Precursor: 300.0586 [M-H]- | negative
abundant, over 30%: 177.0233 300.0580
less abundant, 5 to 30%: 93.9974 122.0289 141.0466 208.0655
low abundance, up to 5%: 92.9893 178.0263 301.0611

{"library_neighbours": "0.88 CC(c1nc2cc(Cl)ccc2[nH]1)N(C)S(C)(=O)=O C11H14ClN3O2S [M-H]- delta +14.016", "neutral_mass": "301.0652", "formula": "C12H16ClN3O2S", "smiles": "CCS(=O)(=O)N(C)C(C)c1nc2cc(Cl)ccc2[nH]1", "instrument": "Bruker timsTOF Pro 2", "collision_energy": "20/40/60 eV combined"}
